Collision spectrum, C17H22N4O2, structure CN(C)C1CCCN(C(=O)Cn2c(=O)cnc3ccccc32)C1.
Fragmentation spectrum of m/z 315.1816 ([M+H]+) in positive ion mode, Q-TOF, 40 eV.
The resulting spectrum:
  (84.081 29) = C5H10N+
  (129.140 3) = C7H17N2+
  (131.061 100) = C8H7N2+
  (159.056 71) = C9H7N2O+
  (187.051 38) = C10H7N2O2+
  (270.124 5) = C15H16N3O2+
